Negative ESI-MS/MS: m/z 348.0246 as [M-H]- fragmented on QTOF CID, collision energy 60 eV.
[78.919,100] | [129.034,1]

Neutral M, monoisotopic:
349.0314
Neutral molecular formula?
C16H16BrNO3
What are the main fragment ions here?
78.919 Br-
Please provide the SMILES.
c1cc2oc(C(=O)NC3CCOC3C=C)c(C)c2cc1Br
